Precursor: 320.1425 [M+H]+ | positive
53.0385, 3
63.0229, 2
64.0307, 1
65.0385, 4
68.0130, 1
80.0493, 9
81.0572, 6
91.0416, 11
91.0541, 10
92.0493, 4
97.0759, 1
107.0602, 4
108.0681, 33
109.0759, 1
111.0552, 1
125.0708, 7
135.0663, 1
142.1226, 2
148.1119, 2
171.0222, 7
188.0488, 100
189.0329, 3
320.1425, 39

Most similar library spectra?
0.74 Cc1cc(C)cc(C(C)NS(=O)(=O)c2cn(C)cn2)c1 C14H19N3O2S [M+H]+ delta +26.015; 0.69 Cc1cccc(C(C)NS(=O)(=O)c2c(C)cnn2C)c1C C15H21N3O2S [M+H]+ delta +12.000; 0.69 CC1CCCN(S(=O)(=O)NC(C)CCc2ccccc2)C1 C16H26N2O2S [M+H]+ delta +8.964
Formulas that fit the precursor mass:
C16H21N3O2S (-0.7 ppm), C9H21N9S2 (-2.9 ppm), C10H24Cl2FN5O (+3.2 ppm); 22 CHNOPSFCl formulas within 5 ppm
Which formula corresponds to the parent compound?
C16H21N3O2S
Unsaturation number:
8
Structure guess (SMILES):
Cc1cc(S(=O)(=O)NC(C)CCc2ccccc2)cnc1N
Which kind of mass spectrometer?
Orbitrap ID-X, MSn scans merged into one pseudo-MS2
Which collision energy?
NCE 20/40/45/60 merged
